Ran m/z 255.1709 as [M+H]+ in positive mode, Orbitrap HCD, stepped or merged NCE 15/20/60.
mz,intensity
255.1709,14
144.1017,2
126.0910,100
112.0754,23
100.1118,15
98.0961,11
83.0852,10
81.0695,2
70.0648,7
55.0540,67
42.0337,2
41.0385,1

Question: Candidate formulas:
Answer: C10H23FN2O4 (-2.2 ppm), C13H22N2O3 (+2.3 ppm), C11H24F2N2S (+3.1 ppm)
Question: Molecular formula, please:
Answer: C13H22N2O3
Question: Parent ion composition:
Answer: C13H23N2O3+
Question: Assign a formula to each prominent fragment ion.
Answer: 126.0910 C7H12NO+; 112.0754 C6H10NO+; 100.1118 C6H14N+; 98.0961 C6H12N+; 83.0852 C6H11+; 70.0648 C4H8N+; 55.0540 C4H7+
Question: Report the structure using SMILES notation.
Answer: C(=O)(N1CCCCC1C)N(CCC(=O)O)C1CC1
